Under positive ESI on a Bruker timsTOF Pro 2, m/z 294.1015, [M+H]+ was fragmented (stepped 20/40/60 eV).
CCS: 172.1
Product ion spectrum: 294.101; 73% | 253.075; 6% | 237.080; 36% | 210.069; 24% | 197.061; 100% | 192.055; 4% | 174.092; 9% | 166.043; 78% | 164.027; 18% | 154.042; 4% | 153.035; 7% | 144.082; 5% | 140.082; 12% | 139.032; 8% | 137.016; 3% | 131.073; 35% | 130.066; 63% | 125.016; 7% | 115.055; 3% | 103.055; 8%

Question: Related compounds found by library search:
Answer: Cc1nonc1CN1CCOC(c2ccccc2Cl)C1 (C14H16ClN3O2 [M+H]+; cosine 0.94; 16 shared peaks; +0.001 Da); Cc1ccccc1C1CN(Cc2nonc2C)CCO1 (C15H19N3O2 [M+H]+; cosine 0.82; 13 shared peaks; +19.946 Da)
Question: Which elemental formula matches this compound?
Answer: C14H16ClN3O2
Question: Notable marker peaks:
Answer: 125.016 = chlorobenzyl
Question: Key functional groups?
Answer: tertiary amine, benzene ring, morpholine, aryl chloride
Question: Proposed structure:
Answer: Cc1nonc1CN1CCOC(c2ccc(Cl)cc2)C1
